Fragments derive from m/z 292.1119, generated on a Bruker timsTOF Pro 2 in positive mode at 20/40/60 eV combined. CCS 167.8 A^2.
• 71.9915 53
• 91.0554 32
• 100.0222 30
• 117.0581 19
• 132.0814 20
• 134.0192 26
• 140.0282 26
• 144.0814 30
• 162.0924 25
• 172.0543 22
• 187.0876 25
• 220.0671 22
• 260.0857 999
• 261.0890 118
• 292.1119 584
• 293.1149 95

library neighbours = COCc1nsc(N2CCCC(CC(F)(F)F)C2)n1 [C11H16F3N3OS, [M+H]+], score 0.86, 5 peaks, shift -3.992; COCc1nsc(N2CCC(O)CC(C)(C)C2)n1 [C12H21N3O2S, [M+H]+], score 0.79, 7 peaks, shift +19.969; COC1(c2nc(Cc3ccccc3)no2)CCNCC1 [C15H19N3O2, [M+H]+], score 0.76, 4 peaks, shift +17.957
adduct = [M+H]+
formula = C14H17N3O2S
precursor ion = C14H18N3O2S+
fragments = 260.0857 C13H14N3OS+, 91.0554 C7H7+
smiles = COCc1nsc(N2CCOC(c3ccccc3)C2)n1
